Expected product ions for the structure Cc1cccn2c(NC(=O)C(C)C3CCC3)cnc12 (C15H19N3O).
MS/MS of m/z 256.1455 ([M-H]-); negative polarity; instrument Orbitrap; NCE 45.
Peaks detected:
228.114 100 C13H14N3O-
146.072 94 C8H8N3-
256.145 39 C15H18N3O-
172.052 16 C9H6N3O-
145.065 5 C8H7N3-
81.034 5 C5H5O-
